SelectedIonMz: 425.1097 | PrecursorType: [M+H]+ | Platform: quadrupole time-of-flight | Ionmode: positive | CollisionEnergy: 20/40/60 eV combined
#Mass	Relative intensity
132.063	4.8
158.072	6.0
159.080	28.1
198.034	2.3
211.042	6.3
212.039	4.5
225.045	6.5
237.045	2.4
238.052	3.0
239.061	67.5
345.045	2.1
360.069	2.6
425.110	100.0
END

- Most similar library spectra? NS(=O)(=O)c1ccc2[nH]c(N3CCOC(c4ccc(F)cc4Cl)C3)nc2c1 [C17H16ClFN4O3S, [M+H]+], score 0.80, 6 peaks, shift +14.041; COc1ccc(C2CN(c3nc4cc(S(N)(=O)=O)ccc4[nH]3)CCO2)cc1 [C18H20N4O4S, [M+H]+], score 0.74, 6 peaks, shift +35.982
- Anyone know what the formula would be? C18H18F2N4O4S
- SMILES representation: C1COC(c2c(F)cc(F)cc2OC)CN1c1nc2cc(S(N)(=O)=O)ccc2[nH]1
